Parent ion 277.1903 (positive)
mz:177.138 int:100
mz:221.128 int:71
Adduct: [M+H]+
Neutral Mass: 276.1838
Candidate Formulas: C11H25ClN6 (+0.4 ppm), C16H24N2O2 (-2.7 ppm), C9H21FN8O (+2.9 ppm)
Formula: C16H24N2O2
Fragments: 221.128 C12H17N2O2+; 177.138 C11H17N2+
Name: (S)-1-Boc-2-benzylpiperazine
Smiles: CC(C)(C)OC(=O)N1CCNCC1Cc1ccccc1
Instrument: Orbitrap ID-X
Collision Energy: NCE 15%
